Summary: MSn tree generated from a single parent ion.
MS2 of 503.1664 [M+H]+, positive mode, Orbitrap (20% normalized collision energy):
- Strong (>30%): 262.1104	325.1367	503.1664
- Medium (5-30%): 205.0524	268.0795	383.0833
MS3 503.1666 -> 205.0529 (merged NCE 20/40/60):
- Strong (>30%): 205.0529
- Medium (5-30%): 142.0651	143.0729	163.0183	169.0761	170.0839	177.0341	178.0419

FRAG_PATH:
C28H28ClN4OS+ -(C17H18N2OS)-> C11H10ClN2+
FORMULA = C28H27ClN4OS
SMILES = Cc1ccc(NCCN(C)CCNc2ccnc3cc(Cl)ccc23)c2c(=O)c3ccccc3sc12
